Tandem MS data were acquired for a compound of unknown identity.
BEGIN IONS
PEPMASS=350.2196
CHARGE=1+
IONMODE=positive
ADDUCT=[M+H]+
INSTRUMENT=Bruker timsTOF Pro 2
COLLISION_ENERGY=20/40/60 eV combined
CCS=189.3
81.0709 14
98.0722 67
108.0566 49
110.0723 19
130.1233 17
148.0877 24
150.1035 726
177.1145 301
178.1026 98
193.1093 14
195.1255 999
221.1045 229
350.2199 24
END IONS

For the [M+H]+ case the neutral comes to 350.2196 - 1.0073 = 349.2123 Da.
19 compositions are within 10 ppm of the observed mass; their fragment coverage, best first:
C14H28FN5O4 -0.6 ppm, 96%
C17H27N5O3 +2.7 ppm, 96%
C12H25F2N9O -7.7 ppm, 96%
Candidate C17H27N5O3 preferred (+2.7 ppm, RDBE 7); candidates such as C14H28FN5O4 achieve the same coverage only with more heteroatom kinds.
Product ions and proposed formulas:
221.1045 C10H13N4O2+, loss of C7H15NO
195.1255 C9H15N4O+, loss of C8H13NO2
177.1145 C9H13N4+, loss of C8H15NO3
150.1035 C8H12N3+, loss of C9H16N2O3
108.0566 C5H6N3+, loss of C12H22N2O3
98.0722 C4H8N3+, loss of C13H20N2O3
Candidate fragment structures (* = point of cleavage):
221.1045 *C(=O)NC1CCCN(c2ccn(C)n2)C1=O
195.1255 *NC1CCCN(c2ccn(C)n2)C1=O
108.0566 *CN(*)c1ccn(C)n1
98.0722 *N(*)c1ccn(C)n1
Correct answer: COCC1(CNC(=O)NC2CCCN(c3ccn(C)n3)C2=O)CCC1 with formula C17H27N5O3
